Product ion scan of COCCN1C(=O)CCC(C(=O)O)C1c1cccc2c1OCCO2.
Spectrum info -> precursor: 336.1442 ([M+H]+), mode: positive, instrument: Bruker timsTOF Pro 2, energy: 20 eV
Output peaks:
high [>30%]: 243.066 286.108 304.118 318.134 336.144
mid [5-30%]: 201.055 260.129 292.155
low [<5%]: 175.077
